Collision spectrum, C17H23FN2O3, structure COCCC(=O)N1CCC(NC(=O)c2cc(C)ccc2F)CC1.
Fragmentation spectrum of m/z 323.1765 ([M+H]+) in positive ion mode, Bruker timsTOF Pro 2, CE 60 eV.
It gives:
82.066/3 | 83.030/16 | 84.081/10 | 89.039/2 | 109.046/69 | 111.061/2 | 137.041/100 | 154.066/2
Collision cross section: 177.5
